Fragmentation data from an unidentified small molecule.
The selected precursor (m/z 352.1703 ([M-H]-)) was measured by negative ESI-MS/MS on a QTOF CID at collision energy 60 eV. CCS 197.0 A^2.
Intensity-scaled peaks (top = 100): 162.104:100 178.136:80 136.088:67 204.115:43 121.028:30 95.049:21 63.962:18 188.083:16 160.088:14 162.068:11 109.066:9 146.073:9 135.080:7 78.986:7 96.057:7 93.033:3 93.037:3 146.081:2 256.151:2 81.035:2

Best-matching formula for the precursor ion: C17H26N3O3S-
Label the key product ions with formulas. 204.115 C11H14N3O-; 178.136 C10H16N3-; 162.104 C9H12N3-; 136.088 C7H10N3-; 95.049 C6H7O-
For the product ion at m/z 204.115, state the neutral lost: C6H12O2S
Predicted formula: C17H27N3O3S
Assigned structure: CC1(C)C(c2cc(NC(=O)CC3CCCS(=O)(=O)C3)[nH]n2)C1(C)C
